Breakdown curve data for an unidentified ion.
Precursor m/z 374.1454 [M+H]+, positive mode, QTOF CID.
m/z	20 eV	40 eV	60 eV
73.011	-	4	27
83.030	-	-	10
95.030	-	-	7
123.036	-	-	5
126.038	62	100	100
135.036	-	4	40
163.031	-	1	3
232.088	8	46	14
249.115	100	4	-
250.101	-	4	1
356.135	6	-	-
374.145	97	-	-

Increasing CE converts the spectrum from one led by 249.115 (C12H14FN4O+) to one led by 126.038 (C6H8NS+).
1. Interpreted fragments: 249.115 C12H14FN4O+; 232.088 C12H11FN3O+; 126.038 C6H8NS+
2. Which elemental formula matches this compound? C18H20FN5OS
3. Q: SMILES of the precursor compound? CCCc1nc(C(=O)NCCc2ncc(C)s2)nn1-c1ccccc1F
4. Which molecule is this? 1-(2-fluorophenyl)-N-[2-(5-methyl-1,3-thiazol-2-yl)ethyl]-5-propyl-1H-1,2,4-triazole-3-carboxamide
